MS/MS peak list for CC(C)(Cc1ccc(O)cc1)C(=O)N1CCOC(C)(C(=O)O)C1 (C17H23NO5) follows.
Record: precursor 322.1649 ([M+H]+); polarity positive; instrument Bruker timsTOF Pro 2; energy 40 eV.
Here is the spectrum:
107.0498|1.00(C7H7O+) 149.0965|0.38(C10H13O+) 121.0653|0.10(C8H9O+) 208.0032|0.06 100.0762|0.03(C5H10NO+) 146.0814|0.03(C6H12NO3+)
CCS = 230.0
